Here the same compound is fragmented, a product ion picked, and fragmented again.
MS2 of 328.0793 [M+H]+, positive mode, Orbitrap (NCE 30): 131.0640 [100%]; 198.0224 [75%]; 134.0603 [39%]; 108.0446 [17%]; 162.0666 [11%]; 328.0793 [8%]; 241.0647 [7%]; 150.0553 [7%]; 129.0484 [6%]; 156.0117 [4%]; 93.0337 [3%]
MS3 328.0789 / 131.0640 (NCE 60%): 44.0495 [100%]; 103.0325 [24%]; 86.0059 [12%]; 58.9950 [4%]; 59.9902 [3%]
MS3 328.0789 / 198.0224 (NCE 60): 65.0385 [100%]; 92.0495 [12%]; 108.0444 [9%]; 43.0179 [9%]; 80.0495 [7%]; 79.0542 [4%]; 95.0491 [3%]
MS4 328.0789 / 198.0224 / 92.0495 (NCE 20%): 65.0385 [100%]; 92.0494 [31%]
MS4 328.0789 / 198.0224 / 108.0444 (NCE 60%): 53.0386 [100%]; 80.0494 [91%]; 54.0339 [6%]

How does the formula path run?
C13H18N3O3S2+, minus C8H7NO3S gives C5H11N2S+
C13H18N3O3S2+, minus C5H10N2S gives C8H8NO3S+, minus C2H2O3S gives C6H6N+
Molecular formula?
C13H17N3O3S2
Give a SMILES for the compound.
CCSC1=NCCN1S(=O)(=O)c1ccc(NC(C)=O)cc1
